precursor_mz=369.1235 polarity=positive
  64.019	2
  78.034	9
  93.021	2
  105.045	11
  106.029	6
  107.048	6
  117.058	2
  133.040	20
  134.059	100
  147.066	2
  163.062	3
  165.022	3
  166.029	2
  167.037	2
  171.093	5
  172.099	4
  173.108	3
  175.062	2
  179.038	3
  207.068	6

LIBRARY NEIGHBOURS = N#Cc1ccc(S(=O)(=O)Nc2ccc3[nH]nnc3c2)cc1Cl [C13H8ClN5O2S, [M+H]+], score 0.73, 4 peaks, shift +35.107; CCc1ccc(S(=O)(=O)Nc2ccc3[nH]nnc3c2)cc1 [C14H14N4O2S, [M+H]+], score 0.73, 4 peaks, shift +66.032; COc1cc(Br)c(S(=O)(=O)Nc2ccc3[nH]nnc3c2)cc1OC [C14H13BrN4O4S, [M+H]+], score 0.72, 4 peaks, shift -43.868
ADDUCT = [M+H]+
FORMULA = C18H17ClN6O
FRAGMENTS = 207.068 C11H12ClN2+, 179.038 C9H8ClN2+, 172.099 C11H12N2+, 165.022 C8H6ClN2+, 163.062 C7H7N4O+, 106.029 C6H4NO+, 105.045 C6H5N2+, 78.034 C5H4N+
SMILES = Cn1nnc2cc(C(=O)N3CCN(C4CC4)c4cc(Cl)ccc43)cnc21
INSTRUMENT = Bruker timsTOF Pro 2
COLLISION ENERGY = 60 eV
CCS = 186.7
